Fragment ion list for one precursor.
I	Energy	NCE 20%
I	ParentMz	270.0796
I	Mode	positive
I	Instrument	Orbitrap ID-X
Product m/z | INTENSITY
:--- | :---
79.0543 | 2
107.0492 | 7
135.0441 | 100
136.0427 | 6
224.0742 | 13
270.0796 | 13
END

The [M+H]+ assignment implies a neutral mass of 270.0796 - 1.0073 = 269.0723 Da.
12 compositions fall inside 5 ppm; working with C12H15NO4S (+0.5 ppm; RDBE 6).
Identify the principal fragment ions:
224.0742 C11H14NO2S+, loss of formic acid (or H2O + CO) (CH2O2)
136.0427 C4H10NO2S+, loss of C8H6O2
135.0441 C8H7O2+, loss of C4H9NO2S
107.0492 C7H7O+, loss of C5H9NO3S
The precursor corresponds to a C12H15NO4S species with structure O=C(O)C(c1ccccc1)N1CCS(=O)(=O)CC1.
